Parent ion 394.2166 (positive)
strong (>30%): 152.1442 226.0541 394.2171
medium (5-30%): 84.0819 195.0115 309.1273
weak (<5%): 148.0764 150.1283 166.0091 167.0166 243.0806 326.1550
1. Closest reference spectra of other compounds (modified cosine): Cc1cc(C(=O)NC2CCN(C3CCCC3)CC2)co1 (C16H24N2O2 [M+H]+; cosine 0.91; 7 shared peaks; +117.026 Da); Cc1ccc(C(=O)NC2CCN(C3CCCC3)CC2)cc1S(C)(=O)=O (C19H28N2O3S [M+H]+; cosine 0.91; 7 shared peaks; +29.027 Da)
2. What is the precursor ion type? [M+H]+
3. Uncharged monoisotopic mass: 393.2086
4. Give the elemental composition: C20H31N3O3S
5. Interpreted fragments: 309.1273 C15H21N2O3S+, 226.0541 C10H12NO3S+, 195.0115 C9H7O3S+, 152.1442 C10H18N+, 84.0819 C5H10N+
6. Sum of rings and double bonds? 7
7. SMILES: CNS(=O)(=O)c1cc(C(=O)NC2CCN(C3CCCC3)CC2)cc(C)c1C
8. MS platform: Bruker timsTOF Pro 2
9. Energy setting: 40 eV
10. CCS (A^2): 204.6
